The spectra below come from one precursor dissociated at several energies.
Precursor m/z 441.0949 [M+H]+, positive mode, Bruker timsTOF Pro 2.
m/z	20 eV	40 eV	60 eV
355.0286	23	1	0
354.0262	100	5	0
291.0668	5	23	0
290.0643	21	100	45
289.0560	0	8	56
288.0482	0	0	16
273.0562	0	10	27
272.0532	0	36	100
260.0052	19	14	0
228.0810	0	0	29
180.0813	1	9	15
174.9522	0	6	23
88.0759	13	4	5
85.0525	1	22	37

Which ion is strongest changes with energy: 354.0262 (C18H12NO3S2+) at the low end, 272.0532 (C18H10NS+) at the high end.
1. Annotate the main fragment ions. 354.0262 C18H12NO3S2+; 290.0643 C18H12NOS+; 288.0482 C18H10NOS+; 272.0532 C18H10NS+; 260.0052 C9H10NO4S2+; 180.0813 C13H10N+; 174.9522 C5H3O3S2+; 88.0759 C4H10NO+
2. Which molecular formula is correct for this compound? C22H20N2O4S2
3. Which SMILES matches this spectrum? c1cccc2c1Cc1cc(NC(=O)c3sccc3S(=O)(=O)N3CCOCC3)ccc1-2
